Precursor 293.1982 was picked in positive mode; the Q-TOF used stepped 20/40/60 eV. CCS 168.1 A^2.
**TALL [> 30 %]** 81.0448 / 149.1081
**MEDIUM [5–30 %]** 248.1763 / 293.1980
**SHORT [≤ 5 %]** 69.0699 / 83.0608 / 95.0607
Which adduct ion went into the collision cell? [M+H]+
Precursor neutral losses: CH3NO (formamide (or NH3 + CO)) to 248.1763
Give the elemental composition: C15H24N4O2
What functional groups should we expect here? amide; tertiary amine; morpholine; pyrazole
In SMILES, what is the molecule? CC1OCCN(Cc2ccn(C3CCCC3)n2)C1C(N)=O
